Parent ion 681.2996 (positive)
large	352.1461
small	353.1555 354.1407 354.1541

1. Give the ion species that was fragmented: [2M+Na]+
2. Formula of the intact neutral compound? C18H23N3OS
3. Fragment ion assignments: 352.1461 C18H23N3NaOS+
4. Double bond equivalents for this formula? 9
5. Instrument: Bruker timsTOF Pro 2
6. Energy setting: 20 eV
7. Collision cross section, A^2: 254.6
